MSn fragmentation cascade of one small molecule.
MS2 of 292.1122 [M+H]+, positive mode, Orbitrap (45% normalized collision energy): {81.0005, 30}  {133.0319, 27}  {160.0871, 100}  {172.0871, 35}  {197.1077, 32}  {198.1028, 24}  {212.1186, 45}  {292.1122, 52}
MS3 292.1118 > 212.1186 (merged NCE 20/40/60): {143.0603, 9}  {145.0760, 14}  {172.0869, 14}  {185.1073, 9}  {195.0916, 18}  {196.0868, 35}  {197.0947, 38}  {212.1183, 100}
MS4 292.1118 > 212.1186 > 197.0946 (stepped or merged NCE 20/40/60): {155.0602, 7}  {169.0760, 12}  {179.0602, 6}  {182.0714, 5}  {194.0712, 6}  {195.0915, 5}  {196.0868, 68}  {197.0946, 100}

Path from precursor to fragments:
C14H18N3O2S+ -(CH4O2S)-> C13H14N3+ -(CH3)-> C12H11N3+
{"formula": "C14H17N3O2S", "smiles": "Cc1ccc2ncnc(NCC3(S(C)(=O)=O)CC3)c2c1"}
